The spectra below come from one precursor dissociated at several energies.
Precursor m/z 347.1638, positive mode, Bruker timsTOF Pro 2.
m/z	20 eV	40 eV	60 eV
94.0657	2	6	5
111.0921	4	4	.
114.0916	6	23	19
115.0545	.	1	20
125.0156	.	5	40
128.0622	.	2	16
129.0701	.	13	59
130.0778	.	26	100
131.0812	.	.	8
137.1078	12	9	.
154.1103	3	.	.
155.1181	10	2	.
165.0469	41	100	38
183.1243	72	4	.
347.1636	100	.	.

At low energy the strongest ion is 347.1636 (C18H24ClN4O+), but at high energy 130.0778 (C10H10+) outgrows it.
- In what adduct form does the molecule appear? [M+H]+
- Top-ranked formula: C18H23ClN4O
- Annotation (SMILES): OC1CCN(Cc2cn(C3CCCc4ccc(Cl)cc43)nn2)CC1
